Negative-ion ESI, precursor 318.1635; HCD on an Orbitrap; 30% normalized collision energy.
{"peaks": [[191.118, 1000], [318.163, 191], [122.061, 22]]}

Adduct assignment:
[M-H]-
Which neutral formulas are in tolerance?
C15H27FNO3P (-1.5 ppm), C18H26NO2P (+2.1 ppm), C17H25N3OS (-3.3 ppm), C17H22FN3O2 (+3.7 ppm); 12 CHNOPSFCl formulas within 5 ppm
Neutral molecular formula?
C17H25N3OS
Fragment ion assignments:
191.118 C11H15N2O-
Elucidated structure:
COc1cccc(N2CCN(C(=S)NC3CCCC3)CC2)c1
